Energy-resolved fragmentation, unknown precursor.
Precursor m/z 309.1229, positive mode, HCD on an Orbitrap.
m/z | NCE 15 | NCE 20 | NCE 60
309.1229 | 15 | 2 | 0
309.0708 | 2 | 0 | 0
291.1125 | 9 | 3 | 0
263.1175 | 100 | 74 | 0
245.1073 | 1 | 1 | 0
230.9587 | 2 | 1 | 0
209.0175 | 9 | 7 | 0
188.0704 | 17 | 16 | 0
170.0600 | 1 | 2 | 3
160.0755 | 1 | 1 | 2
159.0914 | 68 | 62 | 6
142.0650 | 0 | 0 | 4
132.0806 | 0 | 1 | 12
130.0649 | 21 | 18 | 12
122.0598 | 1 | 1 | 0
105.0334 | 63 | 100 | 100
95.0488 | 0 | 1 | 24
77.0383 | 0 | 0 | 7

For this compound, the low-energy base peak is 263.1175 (C17H15N2O+) and the high-energy base peak is 105.0334 (C7H5O+).
1. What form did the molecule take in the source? [M+H]+
2. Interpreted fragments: 263.1175 C17H15N2O+, 188.0704 C11H10NO2+, 159.0914 C10H11N2+, 132.0806 C9H10N+, 130.0649 C9H8N+, 105.0334 C7H5O+
3. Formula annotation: C18H16N2O3
4. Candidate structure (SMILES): O=C(NC(Cc1c[nH]c2ccccc12)C(=O)O)c1ccccc1
5. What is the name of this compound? N-benzoyltryptophan
